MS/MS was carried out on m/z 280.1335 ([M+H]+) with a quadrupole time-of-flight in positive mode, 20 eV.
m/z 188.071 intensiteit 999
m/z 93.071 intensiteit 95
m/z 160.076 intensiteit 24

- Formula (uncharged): C18H17NO2
- Fragment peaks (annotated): 188.071 C11H10NO2+, 93.071 C7H9+
- Annotation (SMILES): Cc1cccc(N2C(=O)C3C(C2=O)C2C=CC3C23CC3)c1
